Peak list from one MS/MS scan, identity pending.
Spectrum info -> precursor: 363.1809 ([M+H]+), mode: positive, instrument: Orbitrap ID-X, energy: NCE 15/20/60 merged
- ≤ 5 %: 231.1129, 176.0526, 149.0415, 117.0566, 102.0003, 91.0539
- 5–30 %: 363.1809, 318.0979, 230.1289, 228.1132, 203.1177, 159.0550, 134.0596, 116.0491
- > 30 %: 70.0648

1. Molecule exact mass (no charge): 362.1743
2. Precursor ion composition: C21H23N4O2+
3. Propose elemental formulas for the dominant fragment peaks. 230.1289 C13H16N3O+, 116.0491 C8H6N+, 70.0648 C4H8N+
4. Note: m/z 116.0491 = C8H6N+
5. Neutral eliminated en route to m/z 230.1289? C8H7NO
6. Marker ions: 70.0648 = pyrrolinium (proline/pyrrolidine immonium)
7. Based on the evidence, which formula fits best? C21H22N4O2
8. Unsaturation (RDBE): 13
9. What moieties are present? urea; benzene ring; pyrrolidine
10. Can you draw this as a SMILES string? Cc1ccc(NC(=O)N2CCCC2c2nc(-c3ccccc3C)no2)cc1
11. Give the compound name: N-(4-methylphenyl)-2-[3-(2-methylphenyl)-1,2,4-oxadiazol-5-yl]pyrrolidine-1-carboxamide
